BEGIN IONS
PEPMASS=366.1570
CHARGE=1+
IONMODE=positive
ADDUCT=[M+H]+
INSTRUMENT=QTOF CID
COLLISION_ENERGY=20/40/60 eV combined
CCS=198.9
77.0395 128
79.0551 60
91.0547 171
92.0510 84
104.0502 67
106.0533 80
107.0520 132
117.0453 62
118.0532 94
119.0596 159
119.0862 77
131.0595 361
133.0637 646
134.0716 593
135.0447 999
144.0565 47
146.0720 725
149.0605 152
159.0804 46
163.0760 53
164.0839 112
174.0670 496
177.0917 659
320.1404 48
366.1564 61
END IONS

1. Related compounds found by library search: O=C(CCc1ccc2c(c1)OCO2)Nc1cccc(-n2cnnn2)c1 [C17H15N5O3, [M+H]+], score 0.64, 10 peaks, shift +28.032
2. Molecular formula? C19H19N5O3
3. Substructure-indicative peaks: 91.0547 = benzyl/tropylium, 77.0395 = phenyl
4. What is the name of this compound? 2-[(2,2-dimethyl-2,3-dihydro-1-benzofuran-7-yl)oxy]-N-[3-(1H-1,2,3,4-tetrazol-1-yl)phenyl]acetamide
5. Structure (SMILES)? CC1(C)Cc2cccc(OCC(=O)Nc3cccc(-n4cnnn4)c3)c2O1
